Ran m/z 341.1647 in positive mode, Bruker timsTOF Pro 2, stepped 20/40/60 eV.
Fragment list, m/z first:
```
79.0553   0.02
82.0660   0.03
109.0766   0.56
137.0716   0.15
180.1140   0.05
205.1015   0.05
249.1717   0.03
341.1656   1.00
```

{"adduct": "[M+H]+", "formula": "C15H24N4O3S", "smiles": "Cc1cc(C)n(CC(=O)N2CCN(C3CCS(=O)(=O)C3)CC2)n1"}
